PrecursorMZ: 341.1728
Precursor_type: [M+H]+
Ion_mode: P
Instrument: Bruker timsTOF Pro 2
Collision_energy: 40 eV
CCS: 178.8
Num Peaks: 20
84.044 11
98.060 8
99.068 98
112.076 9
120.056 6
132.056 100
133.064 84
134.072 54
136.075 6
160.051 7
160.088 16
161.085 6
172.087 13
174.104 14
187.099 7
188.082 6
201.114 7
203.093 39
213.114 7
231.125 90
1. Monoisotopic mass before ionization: 340.1648
2. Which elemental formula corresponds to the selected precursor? C17H21N6O2+
3. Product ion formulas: 231.125 C12H15N4O+, 203.093 C10H11N4O+, 160.088 C9H10N3+, 134.072 C7H8N3+, 132.056 C7H6N3+
4. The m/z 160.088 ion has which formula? C9H10N3+
5. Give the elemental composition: C17H20N6O2
6. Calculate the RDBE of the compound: 11
7. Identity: (2R,3S)-3-(3-cyclopropyl-1,2,4-oxadiazol-5-yl)-4-({imidazo[1,2-a]pyrimidin-2-yl}methyl)-2-methylmorpholine
8. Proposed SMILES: CC1OCCN(Cc2cn3cccnc3n2)C1c1nc(C2CC2)no1
